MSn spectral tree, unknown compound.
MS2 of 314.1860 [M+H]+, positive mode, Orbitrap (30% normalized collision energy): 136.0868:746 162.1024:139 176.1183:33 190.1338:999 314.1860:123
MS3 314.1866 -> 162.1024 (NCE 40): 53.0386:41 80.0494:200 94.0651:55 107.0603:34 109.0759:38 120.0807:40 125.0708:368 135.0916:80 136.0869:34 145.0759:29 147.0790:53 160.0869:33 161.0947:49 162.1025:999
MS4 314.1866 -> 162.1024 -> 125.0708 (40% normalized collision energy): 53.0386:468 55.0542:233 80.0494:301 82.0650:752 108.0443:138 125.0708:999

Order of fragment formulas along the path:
C18H24N3O2+ -(C9H12O2)-> C9H12N3+
1. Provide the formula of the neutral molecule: C18H23N3O2
2. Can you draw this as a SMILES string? COc1ccc(OC2CCN(c3ncc(C)c(C)n3)CC2)cc1
